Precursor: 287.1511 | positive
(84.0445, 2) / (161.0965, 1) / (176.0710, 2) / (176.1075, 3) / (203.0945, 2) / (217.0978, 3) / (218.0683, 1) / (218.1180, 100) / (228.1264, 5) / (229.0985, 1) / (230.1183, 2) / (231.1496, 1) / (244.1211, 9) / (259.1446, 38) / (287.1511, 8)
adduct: [M+H]+
formula: C15H18N4O2
precursor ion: C15H19N4O2+
groups: amide; methoxy; benzene ring
smiles: COc1ccc2c(c1)CCCCN2C(=O)c1cn(C)nn1
instrument: Orbitrap ID-X
collision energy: NCE 20
